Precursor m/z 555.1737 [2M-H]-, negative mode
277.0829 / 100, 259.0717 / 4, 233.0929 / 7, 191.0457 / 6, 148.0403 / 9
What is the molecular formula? C13H14N2O5
Calculated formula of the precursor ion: C26H27N4O10-
Key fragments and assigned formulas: 277.0829 C13H13N2O5-, 259.0717 C13H11N2O4-, 233.0929 C12H13N2O3-, 191.0457 C9H7N2O3-, 148.0403 C8H6NO2-
Write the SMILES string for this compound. O=C(O)CCCNC(=O)c1ccc2c(c1)OCC(=O)N2
Instrument: Bruker timsTOF Pro 2
Collision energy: 40 eV
Collision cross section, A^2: 215.5
